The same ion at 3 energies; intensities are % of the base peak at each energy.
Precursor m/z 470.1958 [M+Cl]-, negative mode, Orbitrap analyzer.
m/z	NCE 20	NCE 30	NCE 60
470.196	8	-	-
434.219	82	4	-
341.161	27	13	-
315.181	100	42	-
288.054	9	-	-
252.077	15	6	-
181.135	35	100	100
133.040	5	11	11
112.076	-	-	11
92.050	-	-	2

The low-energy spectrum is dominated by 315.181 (C17H23N4O2-), the high-energy spectrum by 181.135 (C10H17N2O-).
- For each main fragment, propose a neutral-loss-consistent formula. 434.219 C24H28N5O3-; 341.161 C18H21N4O3-; 315.181 C17H23N4O2-; 252.077 C14H10N3O2-; 181.135 C10H17N2O-; 133.040 C7H5N2O-; 112.076 C6H10NO-
- Give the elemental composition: C24H29N5O3
- Propose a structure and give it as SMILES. O=C(Nc1ccccc1)Nc1ccc(NC(=O)N2CCCC(C(=O)NCC3CC3)C2)cc1
- Best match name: N3-(CYCLOPROPYLMETHYL)-N1-{4-[(PHENYLCARBAMOYL)AMINO]PHENYL}PIPERIDINE-1,3-DICARBOXAMIDE
